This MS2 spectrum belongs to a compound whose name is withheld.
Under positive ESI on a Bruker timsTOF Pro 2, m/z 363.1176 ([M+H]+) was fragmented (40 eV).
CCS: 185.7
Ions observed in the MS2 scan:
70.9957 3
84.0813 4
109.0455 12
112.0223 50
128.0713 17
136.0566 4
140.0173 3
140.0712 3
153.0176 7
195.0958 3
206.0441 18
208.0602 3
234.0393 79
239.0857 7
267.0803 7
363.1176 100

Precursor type [M+H]+; M(neutral) = 363.1176 - 1.0073 = 362.1103 Da.
Formula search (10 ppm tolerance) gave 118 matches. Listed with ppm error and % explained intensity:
C10H21ClF2N6O2S 0.0 ppm, 86%
C9H21F2N6O3PS +0.5 ppm, 92%
C12H18F4N2O6 +0.6 ppm, 91%
C18H19FN2O3S +0.8 ppm, 100%
C13H14F4N6O2 -3.1 ppm, 95%
Fragment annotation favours C18H19FN2O3S, with a +0.8 ppm error and RDBE of 10.
Fragment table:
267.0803 C12H15N2O3S+, loss of C6H5F
234.0393 C12H9FNOS+, loss of C6H11NO2
208.0602 C11H11FNS+, loss of C7H9NO3
206.0441 C11H9FNS+, loss of C7H11NO3
128.0713 C6H10NO2+, loss of C12H10FNOS
109.0455 C7H6F+, loss of C11H14N2O3S; fluorobenzyl
84.0813 C5H10N+, loss of C13H10FNO3S; tetrahydropyridinium (piperidine type)
Pieces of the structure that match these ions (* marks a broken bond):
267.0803 *Cc1nc(C)c(C(=O)N2CCCC(C(=O)O)C2)s1
234.0393 *C(=O)c1sc(Cc2ccc(F)cc2)nc1C
208.0602 *c1sc(Cc2ccc(F)cc2)nc1C
206.0441 *c1sc(Cc2ccc(F)cc2)nc1C
Pretty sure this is Cc1nc(Cc2ccc(F)cc2)sc1C(=O)N1CCCC(C(=O)O)C1 - formula checks out as C18H19FN2O3S.
